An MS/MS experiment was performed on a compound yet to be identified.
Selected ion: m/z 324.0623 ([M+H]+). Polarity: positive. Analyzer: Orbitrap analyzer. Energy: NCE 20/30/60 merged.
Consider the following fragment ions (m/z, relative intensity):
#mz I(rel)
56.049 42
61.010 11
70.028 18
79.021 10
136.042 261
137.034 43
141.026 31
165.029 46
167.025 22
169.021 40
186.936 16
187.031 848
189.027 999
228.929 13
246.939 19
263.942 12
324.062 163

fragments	189.027 C7H4F3N2O+; 169.021 C7H3F2N2O+; 141.026 C6H3F2N2+; 136.042 C4H10NO2S+; 56.049 C3H6N+
formula	C11H12F3N3O3S
rdbe	6
smiles	O=C(Nc1ccc(C(F)(F)F)nc1)N1CCS(=O)(=O)CC1
